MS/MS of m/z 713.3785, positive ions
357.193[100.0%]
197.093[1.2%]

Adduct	[2M+H]+
Formula	C19H24N4O3
Smiles	CC(C)c1ccc(-c2noc(CCC(=O)NC3CCC(=O)NC3)n2)cc1
Instrument	Bruker timsTOF Pro 2
Collision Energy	20 eV
Ccs	260.7
